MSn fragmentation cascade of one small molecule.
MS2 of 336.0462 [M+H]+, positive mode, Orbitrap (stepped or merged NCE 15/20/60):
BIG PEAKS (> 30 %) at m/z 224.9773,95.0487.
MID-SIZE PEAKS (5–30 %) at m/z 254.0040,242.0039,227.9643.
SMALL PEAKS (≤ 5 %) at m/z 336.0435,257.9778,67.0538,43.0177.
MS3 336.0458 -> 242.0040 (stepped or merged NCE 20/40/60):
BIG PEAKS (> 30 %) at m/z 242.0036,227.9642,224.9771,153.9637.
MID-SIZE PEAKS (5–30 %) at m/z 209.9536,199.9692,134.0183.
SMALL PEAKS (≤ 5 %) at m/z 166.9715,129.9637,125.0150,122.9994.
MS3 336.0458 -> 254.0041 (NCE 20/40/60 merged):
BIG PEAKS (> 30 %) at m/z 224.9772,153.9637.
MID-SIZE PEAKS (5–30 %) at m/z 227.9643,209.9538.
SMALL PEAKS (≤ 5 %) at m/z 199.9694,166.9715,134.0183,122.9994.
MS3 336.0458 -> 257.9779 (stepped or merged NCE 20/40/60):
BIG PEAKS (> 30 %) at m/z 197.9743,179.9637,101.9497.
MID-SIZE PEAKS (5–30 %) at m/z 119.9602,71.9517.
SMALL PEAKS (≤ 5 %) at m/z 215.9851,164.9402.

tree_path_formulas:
C16H15ClNO3S+ -(C6H6O)-> C10H9ClNO2S+
C16H15ClNO3S+ -(C5H6O)-> C11H9ClNO2S+
C16H15ClNO3S+ -(C3H10O2)-> C13H5ClNOS+
Formula	C16H14ClNO3S
Smiles	COc1c(C(=O)NCc2ccc(C)o2)sc2ccc(Cl)cc12
